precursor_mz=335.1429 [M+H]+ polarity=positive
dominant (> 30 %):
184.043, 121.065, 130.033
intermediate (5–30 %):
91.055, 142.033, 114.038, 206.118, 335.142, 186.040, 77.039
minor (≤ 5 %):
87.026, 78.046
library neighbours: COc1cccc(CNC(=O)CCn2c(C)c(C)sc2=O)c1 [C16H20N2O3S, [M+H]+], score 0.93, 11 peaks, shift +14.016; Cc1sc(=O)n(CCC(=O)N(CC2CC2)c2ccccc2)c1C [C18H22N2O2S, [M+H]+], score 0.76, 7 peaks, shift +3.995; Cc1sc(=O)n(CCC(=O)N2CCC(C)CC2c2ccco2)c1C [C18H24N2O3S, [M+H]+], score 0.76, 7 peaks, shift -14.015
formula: C17H22N2O3S
fragments: 184.043 C8H10NO2S+, 142.033 C6H8NOS+, 130.033 C5H8NOS+, 121.065 C8H9O+, 91.055 C7H7+
rdbe: 8
smiles: COc1cccc(CN(C)C(=O)CCn2c(C)c(C)sc2=O)c1
instrument: Bruker timsTOF Pro 2
collision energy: 20/40/60 eV combined
ccs: 177.7
